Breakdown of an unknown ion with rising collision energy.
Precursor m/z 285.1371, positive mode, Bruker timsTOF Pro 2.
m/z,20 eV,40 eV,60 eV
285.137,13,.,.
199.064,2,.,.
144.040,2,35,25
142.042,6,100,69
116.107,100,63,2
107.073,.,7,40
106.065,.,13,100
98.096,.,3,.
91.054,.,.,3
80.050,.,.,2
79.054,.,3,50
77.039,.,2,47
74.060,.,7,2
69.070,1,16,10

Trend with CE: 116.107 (C6H14NO+) dominant early, 106.065 (C7H8N+) dominant late.
- which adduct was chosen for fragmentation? [M+H]+
- Peak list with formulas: 142.042 C7H9ClN+; 116.107 C6H14NO+; 107.073 C7H9N+; 106.065 C7H8N+; 79.054 C6H7+; 77.039 C6H5+; 69.070 C5H9+
- What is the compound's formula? C14H21ClN2O2
- Structure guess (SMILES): C(=O)(CNC(CO)C(C)C)Nc1c(C)cccc1Cl
